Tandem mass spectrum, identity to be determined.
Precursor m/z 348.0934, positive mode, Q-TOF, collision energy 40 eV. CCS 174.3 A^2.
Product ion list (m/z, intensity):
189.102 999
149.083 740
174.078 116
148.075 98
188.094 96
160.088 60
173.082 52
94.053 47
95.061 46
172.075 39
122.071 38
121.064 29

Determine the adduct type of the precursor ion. [M+H]+
Monoisotopic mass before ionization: 347.0852
The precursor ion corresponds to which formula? C15H15FN5O2S+
Dominant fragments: 188.094 C9H10N5+, 173.082 C9H9N4+, 95.061 C5H7N2+
Propose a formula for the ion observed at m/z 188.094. C9H10N5+
Which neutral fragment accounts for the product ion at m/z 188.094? C6H5FO2S
Best-fit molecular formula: C15H14FN5O2S
Determine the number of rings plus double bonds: 11
Functional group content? aniline nitrogen; sulfonamide; benzene ring; pyrazole; aryl fluoride
Give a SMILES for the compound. Cc1ccc(-n2nc(C)cc2NS(=O)(=O)c2ccc(F)cc2)nn1
